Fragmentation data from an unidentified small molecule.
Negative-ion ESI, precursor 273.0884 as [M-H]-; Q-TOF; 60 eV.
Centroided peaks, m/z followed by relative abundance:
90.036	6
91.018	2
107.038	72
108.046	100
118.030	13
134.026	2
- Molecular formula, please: C14H14N2O4
- Best-matching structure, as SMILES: CC(NC(=O)c1ccoc1)C(=O)Nc1ccccc1O
